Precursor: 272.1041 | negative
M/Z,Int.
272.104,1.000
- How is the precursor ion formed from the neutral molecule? [M-H]-
- Enter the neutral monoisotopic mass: 273.1113
- Based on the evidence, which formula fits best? C14H15N3O3
- Instrument: Orbitrap ID-X
- Collision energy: NCE 20
